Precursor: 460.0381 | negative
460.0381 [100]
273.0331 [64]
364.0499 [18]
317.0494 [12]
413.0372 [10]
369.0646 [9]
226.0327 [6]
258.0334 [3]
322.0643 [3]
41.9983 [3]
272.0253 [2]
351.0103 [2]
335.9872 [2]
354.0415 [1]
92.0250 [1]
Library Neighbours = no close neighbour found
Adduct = [M-H]-
Formula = C18H15N5O6S2
Diagnostic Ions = 41.9983 = cyanate
Name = Necrosulfonamide
Smiles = COc1nccnc1NS(=O)(=O)c1ccc(NC(=O)C=Cc2ccc([N+](=O)[O-])s2)cc1
Instrument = Orbitrap ID-X
Collision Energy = NCE 20%
